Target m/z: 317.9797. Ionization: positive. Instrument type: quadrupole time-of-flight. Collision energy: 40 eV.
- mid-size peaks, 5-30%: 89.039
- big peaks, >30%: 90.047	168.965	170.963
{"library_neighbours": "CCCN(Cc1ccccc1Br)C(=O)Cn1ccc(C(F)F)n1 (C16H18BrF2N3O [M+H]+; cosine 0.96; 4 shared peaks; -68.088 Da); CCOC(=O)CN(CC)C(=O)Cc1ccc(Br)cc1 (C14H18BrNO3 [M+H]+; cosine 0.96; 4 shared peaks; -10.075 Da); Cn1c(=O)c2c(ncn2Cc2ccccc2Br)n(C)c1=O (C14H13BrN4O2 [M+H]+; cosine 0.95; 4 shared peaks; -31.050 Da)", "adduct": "[M+H-H2O]+", "neutral_mass": "334.9827", "formula": "C11H14BrNO4S", "fragments": "168.965 C7H6Br+; 90.047 C7H6+; 89.039 C7H5+", "groups": "carboxylic acid, sulfonamide, benzene ring, aryl bromide", "smiles": "O=C(O)CCCNS(=O)(=O)c1cc(Br)ccc1C"}
